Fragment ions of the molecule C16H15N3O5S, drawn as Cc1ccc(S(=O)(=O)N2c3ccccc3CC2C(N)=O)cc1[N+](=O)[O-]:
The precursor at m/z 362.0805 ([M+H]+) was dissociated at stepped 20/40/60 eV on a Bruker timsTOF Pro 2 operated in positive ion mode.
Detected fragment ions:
MAJOR (over 30%)	118.066 [C8H8N+]
MODERATE (5 to 30%)	91.054 [C7H7+]	162.079 [C9H10N2O+]	317.059 [C15H13N2O4S+]
MINOR (up to 5%)	89.038 [C7H5+]	136.040 [C7H6NO2+]
